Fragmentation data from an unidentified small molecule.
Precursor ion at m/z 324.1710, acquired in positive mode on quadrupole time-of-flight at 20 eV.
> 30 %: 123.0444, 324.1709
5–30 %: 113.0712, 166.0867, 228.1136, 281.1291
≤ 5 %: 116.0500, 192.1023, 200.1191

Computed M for [M+H]+: 324.1710 - 1.0073 = 323.1637
29 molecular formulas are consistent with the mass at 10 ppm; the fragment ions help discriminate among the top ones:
C10H23FN7O2P +0.7 ppm, 99%
C19H21N3O2 +1.1 ppm, 100%
C9H19F2N9O2 +2.3 ppm, 97%
C16H22FN3O3 -2.5 ppm, 80%
C16H25N3O2S -9.4 ppm, 80%
Result: C19H21N3O2 (+1.1 ppm, RDBE 11). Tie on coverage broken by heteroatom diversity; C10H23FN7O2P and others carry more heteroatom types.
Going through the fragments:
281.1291 C17H17N2O2+, loss of C2H5N
228.1136 C13H14N3O+, loss of C6H8O
200.1191 C12H14N3+, loss of C7H8O2
192.1023 C11H14NO2+, loss of C8H8N2
166.0867 C9H12NO2+, loss of C10H10N2
123.0444 C7H7O2+, loss of C12H15N3
113.0712 C5H9N2O+, loss of C14H13NO
These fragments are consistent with 4-{[4-(5-ethylfuran-2-carbonyl)piperazin-1-yl]methyl}benzonitrile, C19H21N3O2 (CCc1ccc(C(=O)N2CCN(Cc3ccc(C#N)cc3)CC2)o1).
